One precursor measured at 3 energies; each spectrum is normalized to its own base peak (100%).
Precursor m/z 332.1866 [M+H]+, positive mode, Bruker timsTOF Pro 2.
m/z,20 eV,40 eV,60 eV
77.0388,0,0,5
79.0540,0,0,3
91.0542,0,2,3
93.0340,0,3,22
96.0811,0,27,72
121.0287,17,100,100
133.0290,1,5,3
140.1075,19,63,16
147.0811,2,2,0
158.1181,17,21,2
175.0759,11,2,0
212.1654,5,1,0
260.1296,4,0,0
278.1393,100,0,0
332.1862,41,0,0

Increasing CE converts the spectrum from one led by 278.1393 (C15H20NO4+) to one led by 121.0287 (C7H5O2+).
{"formula": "C19H25NO4", "smiles": "c1ccc(OCC2CC2)c(C(=O)N2CCCC(CCC(=O)O)C2)c1"}
